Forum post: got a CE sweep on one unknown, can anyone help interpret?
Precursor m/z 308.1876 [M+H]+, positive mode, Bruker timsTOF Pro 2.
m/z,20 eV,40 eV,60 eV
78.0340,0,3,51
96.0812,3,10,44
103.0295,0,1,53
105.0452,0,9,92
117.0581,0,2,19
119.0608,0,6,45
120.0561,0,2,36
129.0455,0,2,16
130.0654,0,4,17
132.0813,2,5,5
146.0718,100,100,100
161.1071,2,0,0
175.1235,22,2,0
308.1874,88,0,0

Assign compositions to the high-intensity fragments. 175.1235 C11H15N2+, 146.0718 C8H8N3+, 130.0654 C9H8N+, 129.0455 C8H5N2+, 120.0561 C6H6N3+, 119.0608 C7H7N2+, 117.0581 C8H7N+, 105.0452 C6H5N2+. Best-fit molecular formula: C18H21N5. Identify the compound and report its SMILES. CN(CC1CCN(C)C1c1cccnc1)c1ncccc1C#N.
